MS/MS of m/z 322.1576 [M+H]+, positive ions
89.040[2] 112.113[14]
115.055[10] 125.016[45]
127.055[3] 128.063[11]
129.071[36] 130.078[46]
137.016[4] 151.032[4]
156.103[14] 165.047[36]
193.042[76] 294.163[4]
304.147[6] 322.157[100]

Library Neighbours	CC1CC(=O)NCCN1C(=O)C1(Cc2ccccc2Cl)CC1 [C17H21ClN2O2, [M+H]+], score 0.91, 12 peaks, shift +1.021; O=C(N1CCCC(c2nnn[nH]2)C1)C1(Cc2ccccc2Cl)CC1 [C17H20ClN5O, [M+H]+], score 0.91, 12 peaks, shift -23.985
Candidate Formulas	C13H21F2N3O4 (+1.0 ppm), C18H24ClNO2 (+2.4 ppm), C13H22ClF2N5 (-8.9 ppm); 34 CHNOPSFCl formulas within 10 ppm
Formula	C18H24ClNO2
Fragments	193.042 C11H10ClO+, 130.078 C10H10+, 125.016 C7H6Cl+
Smiles	CC(O)C1CCN(C(=O)C2(Cc3cccc(Cl)c3)CC2)CC1
Name	1-(1-{1-[(3-chlorophenyl)methyl]cyclopropanecarbonyl}piperidin-4-yl)ethan-1-ol
Instrument	Bruker timsTOF Pro 2
Collision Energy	stepped 20/40/60 eV
Ccs	173.8
